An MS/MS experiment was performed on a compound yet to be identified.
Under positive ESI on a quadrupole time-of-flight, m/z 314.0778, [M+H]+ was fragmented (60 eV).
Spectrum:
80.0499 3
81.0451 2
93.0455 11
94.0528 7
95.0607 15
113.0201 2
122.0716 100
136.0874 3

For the [M+H]+ case the neutral comes to 314.0778 - 1.0073 = 313.0705 Da.
58 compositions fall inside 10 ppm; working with C13H13F2N3O2S (+2.8 ppm; RDBE 8).
Main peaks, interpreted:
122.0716 C6H8N3+, loss of C7H6F2O2S
95.0607 C5H7N2+, loss of C8H7F2NO2S
94.0528 C5H6N2+, loss of C8H8F2NO2S
Product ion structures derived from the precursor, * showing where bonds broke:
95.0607 *c1ccc(C)nn1
94.0528 *c1ccc(C)nn1
Identified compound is N-ethyl-3,4-difluoro-N-(6-methylpyridazin-3-yl)benzene-1-sulfonamide; C13H13F2N3O2S; O=S(=O)(c1ccc(F)c(F)c1)N(CC)c1ccc(C)nn1
